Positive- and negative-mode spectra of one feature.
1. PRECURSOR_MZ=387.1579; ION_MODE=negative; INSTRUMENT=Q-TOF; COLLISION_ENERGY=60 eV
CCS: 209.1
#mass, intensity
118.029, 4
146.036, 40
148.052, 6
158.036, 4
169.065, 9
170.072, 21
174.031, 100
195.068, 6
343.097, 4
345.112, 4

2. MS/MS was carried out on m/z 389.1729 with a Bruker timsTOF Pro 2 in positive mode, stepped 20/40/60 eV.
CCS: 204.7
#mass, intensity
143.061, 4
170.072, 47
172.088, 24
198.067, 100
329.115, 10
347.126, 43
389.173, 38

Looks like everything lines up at 388.1652 from 387.1579 as [M-H]-, 388.1656 from 389.1729 as [M+H]+ neutral.
1. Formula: C21H20N6O2
2. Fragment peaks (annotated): from the [M-H]- precursor, 195.068 C11H7N4-; 174.031 C8H4N3O2-; 170.072 C10H8N3-; 148.052 C7H6N3O-; 146.036 C7H4N3O-
3. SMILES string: CC(C)n1nc(-c2ccco2)cc1NC(=O)c1ccc(Nc2ncccn2)cc1
